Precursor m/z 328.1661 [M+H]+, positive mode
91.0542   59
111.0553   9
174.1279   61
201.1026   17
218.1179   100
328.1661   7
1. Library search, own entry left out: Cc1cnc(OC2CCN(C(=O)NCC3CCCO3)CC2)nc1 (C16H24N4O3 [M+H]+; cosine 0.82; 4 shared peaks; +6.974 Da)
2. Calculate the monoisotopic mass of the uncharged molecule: 327.1583
3. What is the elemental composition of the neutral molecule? C18H21N3O3
4. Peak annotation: 218.1179 C13H16NO2+, 174.1279 C12H16N+, 111.0553 C5H7N2O+, 91.0542 C7H7+
5. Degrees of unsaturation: 10
6. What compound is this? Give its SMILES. Cc1nccc(OC2CCCN(C(=O)OCc3ccccc3)C2)n1
7. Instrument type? Orbitrap ID-X
8. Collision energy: 15% (normalized)
